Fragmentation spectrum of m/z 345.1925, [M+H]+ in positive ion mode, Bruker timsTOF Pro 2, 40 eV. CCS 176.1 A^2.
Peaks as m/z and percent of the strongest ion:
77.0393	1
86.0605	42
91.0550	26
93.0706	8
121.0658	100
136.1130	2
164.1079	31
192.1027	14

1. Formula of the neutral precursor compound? C18H24N4O3
2. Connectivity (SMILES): Cc1noc(C2CCN(Cc3ccccc3OCC(=O)N(C)C)C2)n1
3. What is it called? N,N-dimethyl-2-(2-{[3-(3-methyl-1,2,4-oxadiazol-5-yl)pyrrolidin-1-yl]methyl}phenoxy)acetamide
